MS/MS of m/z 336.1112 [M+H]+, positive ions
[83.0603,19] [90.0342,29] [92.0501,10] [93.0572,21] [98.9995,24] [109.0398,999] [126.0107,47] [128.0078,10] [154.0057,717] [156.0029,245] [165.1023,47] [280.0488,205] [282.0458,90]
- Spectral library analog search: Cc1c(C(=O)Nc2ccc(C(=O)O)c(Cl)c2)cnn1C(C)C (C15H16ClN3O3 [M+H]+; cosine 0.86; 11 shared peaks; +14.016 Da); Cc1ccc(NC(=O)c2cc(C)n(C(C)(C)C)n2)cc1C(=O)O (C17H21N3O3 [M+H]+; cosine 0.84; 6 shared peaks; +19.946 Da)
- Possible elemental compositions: C16H18ClN3O3 (+0.8 ppm), C9H18ClN9OS (-1.3 ppm), C11H18ClF4N3O2 (+4.6 ppm), C15H23Cl2NO3 (-4.7 ppm), C8H23FN5O2PS2 (+7.3 ppm); 70 CHNOPSFCl formulas within 10 ppm
- Formula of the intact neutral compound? C16H18ClN3O3
- Predicted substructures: carboxylic acid; amide; benzene ring; pyrazole; aryl chloride
- Give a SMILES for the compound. Cc1cc(C(=O)Nc2ccc(C(=O)O)c(Cl)c2)nn1C(C)(C)C
- Which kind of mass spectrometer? Bruker timsTOF Pro 2
- CE: 20/40/60 eV combined
- CCS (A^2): 186.7
